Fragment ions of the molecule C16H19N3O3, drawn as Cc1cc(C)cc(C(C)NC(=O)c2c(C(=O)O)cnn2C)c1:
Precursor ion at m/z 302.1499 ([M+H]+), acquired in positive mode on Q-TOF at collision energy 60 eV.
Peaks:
105.070 : 1.00 (C8H9+)
82.029 : 0.99
117.070 : 0.98 (C9H9+)
83.061 : 0.76 (C4H7N2+)
91.055 : 0.64 (C7H7+)
115.054 : 0.56 (C9H7+)
133.101 : 0.56 (C10H13+)
131.086 : 0.42 (C10H11+)
120.019 : 0.39 (C5H2N3O+)
118.078 : 0.28 (C9H10+)
109.040 : 0.23 (C5H5N2O+)
116.062 : 0.20 (C9H8+)
103.054 : 0.17 (C8H7+)
79.055 : 0.10
84.045 : 0.09
77.039 : 0.06 (C6H5+)
